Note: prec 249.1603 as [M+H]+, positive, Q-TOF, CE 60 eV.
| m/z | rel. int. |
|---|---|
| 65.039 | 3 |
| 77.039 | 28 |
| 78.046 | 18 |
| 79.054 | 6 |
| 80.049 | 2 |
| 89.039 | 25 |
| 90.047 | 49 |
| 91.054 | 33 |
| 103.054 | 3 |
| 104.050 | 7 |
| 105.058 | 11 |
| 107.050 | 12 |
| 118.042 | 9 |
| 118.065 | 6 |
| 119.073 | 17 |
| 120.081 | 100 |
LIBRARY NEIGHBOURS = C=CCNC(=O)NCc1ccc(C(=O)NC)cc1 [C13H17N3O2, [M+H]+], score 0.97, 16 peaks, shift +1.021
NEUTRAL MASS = 248.1525
FORMULA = C14H20N2O2
FRAGMENTS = 120.081 C8H10N+; 91.054 C7H7+; 90.047 C7H6+; 89.039 C7H5+; 77.039 C6H5+
DIAGNOSTIC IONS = 91.054 = benzyl/tropylium, 77.039 = phenyl
GROUPS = amide; benzene ring
SMILES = CNC(=O)c1ccc(CN(C)C(=O)C(C)C)cc1
